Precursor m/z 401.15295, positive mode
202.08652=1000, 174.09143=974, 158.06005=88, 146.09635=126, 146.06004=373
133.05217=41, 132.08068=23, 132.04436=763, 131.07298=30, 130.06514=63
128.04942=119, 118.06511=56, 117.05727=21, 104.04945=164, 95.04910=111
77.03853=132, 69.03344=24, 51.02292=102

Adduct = [M+H]+
Formula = C21H24N2O4S
Precursor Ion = C21H25N2O4S+
Smiles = CC(C)c1cccc(S(=O)(=O)NC(=O)CCC2Cc3ccccc3NC2=O)c1
Instrument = Orbitrap ID-X, MSn scans merged into one pseudo-MS2
Collision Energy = merged NCE 15/20/40/60
